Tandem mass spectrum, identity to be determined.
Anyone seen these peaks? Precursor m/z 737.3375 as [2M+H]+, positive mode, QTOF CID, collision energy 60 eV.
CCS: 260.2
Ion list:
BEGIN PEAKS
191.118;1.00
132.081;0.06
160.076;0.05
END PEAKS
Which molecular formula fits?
C20H21FN4O2
Ring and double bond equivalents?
12
Name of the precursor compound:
2-[4-({1-[3-(3-fluoro-4-methylphenyl)-1,2,4-oxadiazol-5-yl]ethyl}amino)phenyl]-N-methylacetamide
Structure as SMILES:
CNC(=O)Cc1ccc(NC(C)c2nc(-c3ccc(C)c(F)c3)no2)cc1
